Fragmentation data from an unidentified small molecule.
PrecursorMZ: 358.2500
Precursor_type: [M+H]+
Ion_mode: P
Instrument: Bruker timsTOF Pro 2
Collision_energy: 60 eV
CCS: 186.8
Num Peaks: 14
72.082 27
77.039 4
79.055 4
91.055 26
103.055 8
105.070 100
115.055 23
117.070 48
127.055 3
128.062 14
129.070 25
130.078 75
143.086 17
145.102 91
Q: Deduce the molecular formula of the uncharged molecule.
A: C21H31N3O2
Q: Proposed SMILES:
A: Cc1ccccc1C1CC(N(C(=O)CNC(=O)C(N)C(C)C)C2CC2)C1
